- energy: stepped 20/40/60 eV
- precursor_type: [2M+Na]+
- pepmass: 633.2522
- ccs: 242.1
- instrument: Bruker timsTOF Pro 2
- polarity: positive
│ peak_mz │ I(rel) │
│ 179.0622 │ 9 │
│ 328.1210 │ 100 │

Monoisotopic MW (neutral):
305.1310
Molecular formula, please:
C14H19N5OS
What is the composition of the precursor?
C28H38N10NaO2S2+
Elucidated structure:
CC(C)(NC(=O)Nc1cnc(CC)nc1)c1ncc(C)s1
